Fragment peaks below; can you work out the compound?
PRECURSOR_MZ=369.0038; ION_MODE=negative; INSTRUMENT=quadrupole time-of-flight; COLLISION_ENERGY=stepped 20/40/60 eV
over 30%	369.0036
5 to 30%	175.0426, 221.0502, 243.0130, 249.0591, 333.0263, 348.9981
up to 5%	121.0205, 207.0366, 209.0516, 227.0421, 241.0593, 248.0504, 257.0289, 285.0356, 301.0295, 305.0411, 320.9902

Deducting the [M-H]- adduct from the precursor gives 369.0038 + 1.0073 = 370.0111 Da.
Accurate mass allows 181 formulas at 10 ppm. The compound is C14H9ClF2N4O2S (+2.2 ppm, 11 rings plus double bonds).
Peak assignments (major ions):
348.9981 C14H7ClFN4O2S-, loss of hydrogen fluoride (FH)
333.0263 C14H7F2N4O2S-, loss of hydrogen chloride (ClH)
175.0426 C8H4FN4-, loss of C6H4ClFO2S
Likely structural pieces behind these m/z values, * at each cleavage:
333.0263 *c1cccc(F)c1S(=O)(=O)Nc1cc(-c2nc[nH]n2)ccc1F
175.0426 *Nc1cc(-c2nc[nH]n2)ccc1F
Pretty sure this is 2-chloro-6-fluoro-N-[2-fluoro-5-(1H-1,2,4-triazol-3-yl)phenyl]benzene-1-sulfonamide, C14H9ClF2N4O2S, SMILES O=S(=O)(Nc1cc(-c2nc[nH]n2)ccc1F)c1c(F)cccc1Cl.
